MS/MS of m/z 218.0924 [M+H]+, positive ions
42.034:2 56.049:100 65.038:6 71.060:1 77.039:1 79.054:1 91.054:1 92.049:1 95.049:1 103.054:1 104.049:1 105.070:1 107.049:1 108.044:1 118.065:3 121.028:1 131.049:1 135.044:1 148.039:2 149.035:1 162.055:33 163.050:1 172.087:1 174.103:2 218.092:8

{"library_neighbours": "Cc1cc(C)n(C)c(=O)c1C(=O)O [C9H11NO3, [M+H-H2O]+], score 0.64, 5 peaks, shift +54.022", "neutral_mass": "217.0851", "candidate_formulas": "C11H11N3O2 (0.0 ppm), C8H15ClF3N (+2.8 ppm), C6H12ClN7 (+3.9 ppm), C6H14F3N3S (-4.3 ppm)", "formula": "C11H11N3O2", "precursor_ion": "C11H12N3O2+", "groups": "carboxylic acid, benzene ring", "smiles": "Cc1nnc(-c2ccc(C(=O)O)cc2)n1C", "name": "4-(dimethyl-4H-1,2,4-triazol-3-yl)benzoic acid", "instrument": "Orbitrap ID-X", "collision_energy": "NCE 60"}
